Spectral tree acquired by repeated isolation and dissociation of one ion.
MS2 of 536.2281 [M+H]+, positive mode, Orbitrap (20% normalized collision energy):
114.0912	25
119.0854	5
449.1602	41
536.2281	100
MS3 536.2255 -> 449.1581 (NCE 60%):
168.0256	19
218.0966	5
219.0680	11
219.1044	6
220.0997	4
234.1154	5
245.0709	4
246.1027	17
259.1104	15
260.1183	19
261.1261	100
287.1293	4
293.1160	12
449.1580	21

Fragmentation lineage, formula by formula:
C29H29F3N5O2+ -(C4H9NO)-> C25H20F3N4O+
- So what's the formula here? C29H28F3N5O2
- What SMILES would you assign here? Cc1ccc(C(=O)Nc2cccc(C(F)(F)F)c2)cc1-c1ccc2nc(NCCN3CCOCC3)ncc2c1
- Compound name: AMG-47a
